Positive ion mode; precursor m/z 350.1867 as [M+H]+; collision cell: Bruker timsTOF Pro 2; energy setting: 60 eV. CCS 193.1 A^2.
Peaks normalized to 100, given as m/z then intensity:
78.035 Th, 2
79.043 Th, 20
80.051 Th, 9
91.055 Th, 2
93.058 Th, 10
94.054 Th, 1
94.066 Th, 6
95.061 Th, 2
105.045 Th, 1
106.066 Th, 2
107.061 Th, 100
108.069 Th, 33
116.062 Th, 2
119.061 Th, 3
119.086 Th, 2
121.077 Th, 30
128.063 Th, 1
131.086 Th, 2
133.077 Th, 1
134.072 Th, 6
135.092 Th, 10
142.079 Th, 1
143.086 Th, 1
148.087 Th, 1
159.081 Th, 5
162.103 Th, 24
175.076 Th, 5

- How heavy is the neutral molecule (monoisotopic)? 349.1790
- Best-matching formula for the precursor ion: C21H24N3O2+
- Top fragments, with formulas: 162.103 C9H12N3+; 135.092 C8H11N2+; 134.072 C7H8N3+; 121.077 C7H9N2+; 108.069 C6H8N2+; 107.061 C6H7N2+; 80.051 C5H6N+; 79.043 C5H5N+
- Write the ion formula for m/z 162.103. C9H12N3+
- Neutral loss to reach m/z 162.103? C12H12O2
- What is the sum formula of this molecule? C21H23N3O2
- RDBE: 12
- What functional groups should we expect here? tertiary amine; benzene ring; pyridine; piperazine
- Structure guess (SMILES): Cc1ccc2c(CN3CCN(c4ccncc4)CC3)cc(=O)oc2c1C
